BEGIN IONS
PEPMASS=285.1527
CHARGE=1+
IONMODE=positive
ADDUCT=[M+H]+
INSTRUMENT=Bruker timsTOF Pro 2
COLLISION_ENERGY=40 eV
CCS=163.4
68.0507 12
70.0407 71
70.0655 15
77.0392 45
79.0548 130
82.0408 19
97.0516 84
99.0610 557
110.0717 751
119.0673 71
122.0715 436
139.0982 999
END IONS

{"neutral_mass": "284.1449", "candidate_formulas": "C13H18F2N4O (+2.0 ppm), C12H22F2O5 (+6.7 ppm), C14H27Cl2F (-6.9 ppm); 19 CHNOPSFCl formulas within 10 ppm", "formula": "C13H18F2N4O", "groups": "amide", "smiles": "O=C(NCc1nncn1C1CC1)C1CCCC(F)(F)C1"}
